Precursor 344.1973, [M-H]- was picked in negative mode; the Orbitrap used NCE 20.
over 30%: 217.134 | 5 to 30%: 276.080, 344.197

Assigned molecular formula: C19H27N3O3. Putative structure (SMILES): c1cc(NC(=O)NCC2CCCO2)cc2c1CCCN2C(=O)C(C)C.
